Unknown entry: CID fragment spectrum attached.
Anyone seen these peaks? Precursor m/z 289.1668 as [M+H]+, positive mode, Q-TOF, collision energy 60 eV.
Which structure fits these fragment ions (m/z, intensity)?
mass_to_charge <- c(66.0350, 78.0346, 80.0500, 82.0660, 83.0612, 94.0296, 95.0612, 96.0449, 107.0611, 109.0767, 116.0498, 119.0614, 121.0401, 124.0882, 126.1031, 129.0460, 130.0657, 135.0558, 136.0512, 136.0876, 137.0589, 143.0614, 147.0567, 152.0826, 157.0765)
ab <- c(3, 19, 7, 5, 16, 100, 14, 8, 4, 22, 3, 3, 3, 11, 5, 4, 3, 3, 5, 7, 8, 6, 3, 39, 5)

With [M+H]+ as the ion type, we get M = 289.1668 - 1.0073 = 288.1595.
With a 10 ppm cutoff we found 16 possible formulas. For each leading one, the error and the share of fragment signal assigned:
C12H21FN4O3 -0.9 ppm, 90%
C15H20N4O2 +3.1 ppm, 99%
C8H17FN10O +8.5 ppm, 98%
Of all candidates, C15H20N4O2 explains the product ions best (+3.1 ppm, RDBE 8).
Interpreting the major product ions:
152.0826 C7H10N3O+, loss of C8H11NO
109.0767 C6H9N2+, loss of C9H12N2O2
95.0612 C5H7N2+, loss of C10H14N2O2
94.0296 C5H4NO+, loss of C10H17N3O
78.0346 C5H4N+, loss of C10H17N3O2
Cleaved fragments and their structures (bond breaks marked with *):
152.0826 *C(=O)Nc1c(C)nn(C)c1C
109.0767 *c1c(C)nn(C)c1C
94.0296 *Oc1cccc(*)n1
78.0346 *c1cccc(*)n1
Annotation: Cc1nn(C)c(C)c1NC(=O)c1cccc(OC(C)C)n1, C15H20N4O2
